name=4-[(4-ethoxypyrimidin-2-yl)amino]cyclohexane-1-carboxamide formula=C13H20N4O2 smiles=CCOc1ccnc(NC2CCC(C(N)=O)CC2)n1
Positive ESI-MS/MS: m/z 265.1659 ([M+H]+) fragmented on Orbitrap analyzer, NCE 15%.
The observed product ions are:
126.091:9[C7H12NO+] 140.081:4[C6H10N3O+] 248.139:2[C13H18N3O2+] 265.166:100[C13H21N4O2+]
